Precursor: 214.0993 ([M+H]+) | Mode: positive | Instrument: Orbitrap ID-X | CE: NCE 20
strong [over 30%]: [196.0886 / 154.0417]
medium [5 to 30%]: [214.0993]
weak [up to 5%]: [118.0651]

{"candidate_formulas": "C11H16ClNO (-0.1 ppm), C10H16NO2P (+0.7 ppm), C6H13F2N3O3 (-2.2 ppm), C9H12FN3O2 (+3.1 ppm); 5 CHNOPSFCl formulas within 5 ppm", "formula": "C11H16ClNO", "class": "Benzenoids > Benzene and substituted derivatives > Halobenzenes", "groups": "alcohol; secondary amine; benzene ring; aryl chloride", "name": "Clorprenaline", "smiles": "CC(C)NCC(O)c1ccccc1Cl"}
